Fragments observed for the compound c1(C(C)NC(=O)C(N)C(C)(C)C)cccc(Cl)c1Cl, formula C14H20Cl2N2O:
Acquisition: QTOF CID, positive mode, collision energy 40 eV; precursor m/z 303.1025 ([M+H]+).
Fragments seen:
86.0977  999 [C5H12N+]
172.9926  674 [C8H7Cl2+]
137.0161  194 [C8H6Cl+]
102.0474  44 [C8H6+]
101.0395  29 [C8H5+]
69.0711  29 [C5H9+]
Collision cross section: 172.2
